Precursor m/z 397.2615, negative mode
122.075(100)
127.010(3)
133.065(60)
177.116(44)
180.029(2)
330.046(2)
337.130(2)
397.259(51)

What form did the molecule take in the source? [M-H]-
Computed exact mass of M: 398.2682
Formula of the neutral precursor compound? C23H34N4O2
Q: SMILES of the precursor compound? CCc1nc(C2CCN(C(=O)C(C)(C)c3ccc(OCC(C)C)cc3)CC2)n[nH]1
Putative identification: 1-[4-(5-ethyl-1H-1,2,4-triazol-3-yl)piperidin-1-yl]-2-methyl-2-[4-(2-methylpropoxy)phenyl]propan-1-one
Instrument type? Bruker timsTOF Pro 2
Collision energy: 60 eV
CCS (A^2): 225.4
